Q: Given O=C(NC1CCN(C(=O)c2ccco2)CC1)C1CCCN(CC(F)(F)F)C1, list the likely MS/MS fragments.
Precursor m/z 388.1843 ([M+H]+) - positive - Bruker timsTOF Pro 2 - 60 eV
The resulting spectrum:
67.0544:3[C5H7+] 82.0657:2[C5H8N+] 83.0105:5[C2H2F3+] 83.0731:2[C5H9N+] 92.0307:3[C3H4F2N+] 95.0130:79[C5H3O2+] 110.0215:31[C3H3F3N+] 112.0372:12[C3H5F3N+] 124.0385:10[C6H6NO2+] 126.0528:15[C4H7F3N+] 138.0530:42[C5H7F3N+] 164.0687:3[C7H9F3N+] 166.0843:100[C7H11F3N+] 178.0866:5[C10H12NO2+]
